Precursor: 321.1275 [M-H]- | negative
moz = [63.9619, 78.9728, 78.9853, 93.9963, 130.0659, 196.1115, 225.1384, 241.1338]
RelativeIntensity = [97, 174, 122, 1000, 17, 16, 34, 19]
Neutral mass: 322.1351
Assigned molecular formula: C16H22N2O3S
Propose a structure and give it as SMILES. CS(=O)(=O)N1CCC(C(=O)NC2(c3ccccc3)CC2)CC1
Instrument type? Orbitrap ID-X
Which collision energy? NCE 60
